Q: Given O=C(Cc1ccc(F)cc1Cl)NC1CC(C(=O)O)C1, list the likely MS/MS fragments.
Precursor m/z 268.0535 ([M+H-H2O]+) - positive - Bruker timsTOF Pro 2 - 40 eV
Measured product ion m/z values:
peaks = {70.066: 2, 98.061: 23, 107.031: 4, 143.007: 100}
Ion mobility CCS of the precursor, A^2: 153.5
